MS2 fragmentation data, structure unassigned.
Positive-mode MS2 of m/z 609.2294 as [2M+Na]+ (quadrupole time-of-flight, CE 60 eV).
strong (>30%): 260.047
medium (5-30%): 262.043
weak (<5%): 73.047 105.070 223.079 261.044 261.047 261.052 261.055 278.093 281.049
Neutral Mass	293.1198
Precursor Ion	C28H38N6NaO4S2+
Formula	C14H19N3O2S
Groups	sulfone, benzene ring
Smiles	CC(C)(C)n1cnnc1S(=O)(=O)CCc1ccccc1
